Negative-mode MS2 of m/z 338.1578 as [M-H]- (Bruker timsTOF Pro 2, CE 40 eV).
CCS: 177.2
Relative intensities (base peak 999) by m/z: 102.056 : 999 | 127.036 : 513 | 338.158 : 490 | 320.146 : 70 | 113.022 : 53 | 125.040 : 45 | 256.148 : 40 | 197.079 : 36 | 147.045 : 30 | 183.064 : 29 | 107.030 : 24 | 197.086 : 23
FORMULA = C18H23F2NO3
RDBE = 7
SMILES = O=C(O)CCCN1C2CCC1CC(O)(Cc1ccc(F)cc1F)C2
